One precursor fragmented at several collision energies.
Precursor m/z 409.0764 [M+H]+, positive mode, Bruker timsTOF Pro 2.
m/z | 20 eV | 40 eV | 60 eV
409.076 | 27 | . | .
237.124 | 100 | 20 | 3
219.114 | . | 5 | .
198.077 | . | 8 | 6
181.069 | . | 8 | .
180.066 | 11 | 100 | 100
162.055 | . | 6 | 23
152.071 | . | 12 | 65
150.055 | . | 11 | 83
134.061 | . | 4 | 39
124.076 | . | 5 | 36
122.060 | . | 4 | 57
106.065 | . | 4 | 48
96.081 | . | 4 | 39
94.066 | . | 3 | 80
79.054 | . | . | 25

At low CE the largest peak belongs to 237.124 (C12H17N2O3+); by high CE, 180.066 (C9H10NO3+) is largest.
Q: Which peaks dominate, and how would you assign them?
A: 237.124 C12H17N2O3+, 180.066 C9H10NO3+, 162.055 C9H8NO2+, 152.071 C8H10NO2+, 150.055 C8H8NO2+, 134.061 C8H8NO+, 124.076 C7H10NO+, 122.060 C7H8NO+
Q: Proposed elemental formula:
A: C18H21BrN2O4
Q: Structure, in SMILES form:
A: CC(CNC(=O)c1coc(C2CCOCC2)n1)Oc1cccc(Br)c1
